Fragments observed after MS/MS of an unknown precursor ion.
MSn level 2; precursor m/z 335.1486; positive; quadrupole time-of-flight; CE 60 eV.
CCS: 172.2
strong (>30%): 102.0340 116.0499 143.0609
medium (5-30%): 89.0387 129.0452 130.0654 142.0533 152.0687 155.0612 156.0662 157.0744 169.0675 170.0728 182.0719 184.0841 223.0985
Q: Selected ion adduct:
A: [M+H]+
Q: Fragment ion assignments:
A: 223.0985 C13H11N4+; 182.0719 C11H8N3+; 170.0728 C10H8N3+; 152.0687 C6H9F3N+
Q: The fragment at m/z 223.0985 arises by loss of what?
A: C4H7F3
Q: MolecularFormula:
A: C17H17F3N4
Q: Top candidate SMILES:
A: Cc1cc2nc(N3CCCC(C(F)(F)F)C3)c3ccccc3n2n1
